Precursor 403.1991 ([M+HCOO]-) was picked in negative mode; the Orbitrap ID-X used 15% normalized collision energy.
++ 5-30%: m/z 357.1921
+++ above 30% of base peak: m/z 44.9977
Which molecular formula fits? C19H26N4O3. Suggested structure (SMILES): CC(CNC(=O)c1ccc2c(c1)NC(=O)CCN2C)N1CCCCC1=O. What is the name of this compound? 1-methyl-4-oxo-N-[2-(2-oxopiperidin-1-yl)propyl]-2,3,4,5-tetrahydro-1H-1,5-benzodiazepine-7-carboxamide.
